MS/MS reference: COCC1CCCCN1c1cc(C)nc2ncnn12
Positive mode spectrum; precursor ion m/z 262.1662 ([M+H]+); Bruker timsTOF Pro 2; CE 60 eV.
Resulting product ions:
peak_mz Relative
77.040 10
79.055 12
82.053 10
107.049 14
108.056 20
109.052 100
109.064 18
122.059 16
134.059 55
150.078 13
162.079 25
176.095 9
